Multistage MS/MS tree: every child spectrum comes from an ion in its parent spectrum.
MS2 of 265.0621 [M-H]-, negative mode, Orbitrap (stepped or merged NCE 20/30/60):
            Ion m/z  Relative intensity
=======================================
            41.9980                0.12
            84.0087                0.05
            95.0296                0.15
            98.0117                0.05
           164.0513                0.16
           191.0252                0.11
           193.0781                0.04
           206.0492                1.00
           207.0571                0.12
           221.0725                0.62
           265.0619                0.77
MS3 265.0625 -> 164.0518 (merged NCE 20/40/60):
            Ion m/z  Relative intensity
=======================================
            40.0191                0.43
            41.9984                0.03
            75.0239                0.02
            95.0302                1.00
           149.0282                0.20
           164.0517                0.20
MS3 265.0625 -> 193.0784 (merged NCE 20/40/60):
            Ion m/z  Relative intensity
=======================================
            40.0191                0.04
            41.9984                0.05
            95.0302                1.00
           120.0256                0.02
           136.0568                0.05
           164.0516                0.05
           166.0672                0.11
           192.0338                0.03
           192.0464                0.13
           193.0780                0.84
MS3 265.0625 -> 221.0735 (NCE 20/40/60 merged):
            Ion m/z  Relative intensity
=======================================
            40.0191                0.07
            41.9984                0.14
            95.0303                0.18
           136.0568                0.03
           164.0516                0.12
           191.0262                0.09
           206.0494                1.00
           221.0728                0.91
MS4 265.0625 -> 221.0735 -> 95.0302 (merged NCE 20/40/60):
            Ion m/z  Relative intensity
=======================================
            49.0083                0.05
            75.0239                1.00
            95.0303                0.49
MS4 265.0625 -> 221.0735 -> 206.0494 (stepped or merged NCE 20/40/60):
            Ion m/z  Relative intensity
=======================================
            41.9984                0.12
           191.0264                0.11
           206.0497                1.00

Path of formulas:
C12H10FN2O4- -(C3H3NO3)-> C9H7FNO-
C12H10FN2O4- -(C2O3)-> C10H10FN2O-
C12H10FN2O4- -(CO2)-> C11H10FN2O2- -(C5H6N2O2)-> C6H4F-
C12H10FN2O4- -(CO2)-> C11H10FN2O2- -(CH3)-> C10H7FN2O2-
Question: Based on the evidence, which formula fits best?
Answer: C12H11FN2O4
Question: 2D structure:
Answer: CC1(c2ccc(F)cc2)NC(=O)N(CC(=O)O)C1=O
